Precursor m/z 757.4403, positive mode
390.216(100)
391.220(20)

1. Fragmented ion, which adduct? [2M+Na]+
2. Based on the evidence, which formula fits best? C22H29N3O2
3. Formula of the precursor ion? C44H58N6NaO4+
4. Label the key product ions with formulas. 390.216 C22H29N3NaO2+
5. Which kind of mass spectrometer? Bruker timsTOF Pro 2
6. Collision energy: 60 eV
7. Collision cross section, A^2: 284.7
